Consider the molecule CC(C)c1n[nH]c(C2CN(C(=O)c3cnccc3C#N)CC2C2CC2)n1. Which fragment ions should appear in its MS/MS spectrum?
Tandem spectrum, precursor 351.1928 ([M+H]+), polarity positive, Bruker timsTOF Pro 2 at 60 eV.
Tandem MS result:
- s [30-100%]: 103.0297 131.0248
- m [5-30%]: 76.0187 112.0878 125.0955 138.1037 150.1039 162.1033 176.1172 188.1190 191.1302
- w [0-5%]: 121.0404
